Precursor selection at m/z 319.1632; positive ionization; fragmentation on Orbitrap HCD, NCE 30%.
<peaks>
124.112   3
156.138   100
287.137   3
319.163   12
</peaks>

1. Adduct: [M+H]+
2. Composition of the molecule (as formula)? C15H21F3N2O2
3. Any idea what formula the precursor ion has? C15H22F3N2O2+
4. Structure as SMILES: COCCN1CCC(COc2cccc(C(F)(F)F)n2)CC1
